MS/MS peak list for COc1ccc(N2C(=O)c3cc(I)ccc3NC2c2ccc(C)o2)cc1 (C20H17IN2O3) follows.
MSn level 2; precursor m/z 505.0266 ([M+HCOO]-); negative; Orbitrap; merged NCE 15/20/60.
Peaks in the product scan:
peak 44.9975 / 34
peak 81.0337 / 42
peak 126.9039 / 1000
peak 336.9586 / 51
peak 376.9777 / 45
peak 459.0191 / 164
